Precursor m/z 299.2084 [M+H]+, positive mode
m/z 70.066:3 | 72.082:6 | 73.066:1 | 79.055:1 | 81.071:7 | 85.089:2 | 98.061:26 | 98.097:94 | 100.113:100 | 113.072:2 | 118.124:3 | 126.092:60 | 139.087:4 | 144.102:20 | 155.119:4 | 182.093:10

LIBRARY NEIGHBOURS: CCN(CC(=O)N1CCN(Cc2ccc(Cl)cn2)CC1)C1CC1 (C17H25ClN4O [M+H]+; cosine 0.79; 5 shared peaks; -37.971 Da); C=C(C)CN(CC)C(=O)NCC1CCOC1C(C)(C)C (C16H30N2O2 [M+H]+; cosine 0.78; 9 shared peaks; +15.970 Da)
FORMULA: C14H26N4O3
FRAGMENTS: 182.093 C8H12N3O2+; 144.102 C7H14NO2+; 126.092 C7H12NO+; 100.113 C6H14N+; 98.097 C6H12N+; 98.061 C5H8NO+; 81.071 C6H9+; 72.082 C4H10N+
SMILES: CCN(CC(C)(C)O)C(=O)NCc1noc(C(C)(C)C)n1
NAME: 1-[(5-tert-butyl-1,2,4-oxadiazol-3-yl)methyl]-3-ethyl-3-(2-hydroxy-2-methylpropyl)urea
INSTRUMENT: Bruker timsTOF Pro 2
COLLISION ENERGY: 40 eV
CCS: 175.5
